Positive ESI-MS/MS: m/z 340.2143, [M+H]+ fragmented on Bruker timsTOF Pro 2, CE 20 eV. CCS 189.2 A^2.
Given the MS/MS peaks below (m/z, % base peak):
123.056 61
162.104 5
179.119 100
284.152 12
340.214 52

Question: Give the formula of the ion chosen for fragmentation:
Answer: C19H26N5O+
Question: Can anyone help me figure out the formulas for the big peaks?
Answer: 284.152 C15H18N5O+; 179.119 C10H15N2O+; 162.104 C9H12N3+; 123.056 C6H7N2O+
Question: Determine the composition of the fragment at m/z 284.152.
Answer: C15H18N5O+
Question: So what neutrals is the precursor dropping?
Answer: C4H8 (butene) to 284.152
Question: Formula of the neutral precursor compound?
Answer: C19H25N5O
Question: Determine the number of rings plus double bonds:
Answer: 10
Question: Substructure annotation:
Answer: amide, benzene ring, imidazole, pyrazole
Question: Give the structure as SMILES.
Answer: CCc1c(C(=O)N(C)Cc2nc3ccccc3[nH]2)cnn1C(C)(C)C
